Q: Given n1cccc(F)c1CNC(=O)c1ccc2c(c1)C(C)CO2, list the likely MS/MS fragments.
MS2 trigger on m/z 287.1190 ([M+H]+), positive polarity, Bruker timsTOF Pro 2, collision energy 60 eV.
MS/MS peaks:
peak 77.039 I=94
peak 79.055 I=100
peak 103.055 I=77
peak 105.070 I=72 C8H9+
peak 115.055 I=14
peak 118.042 I=74
peak 133.065 I=37
peak 161.060 I=97 C10H9O2+
Collision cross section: 168.3
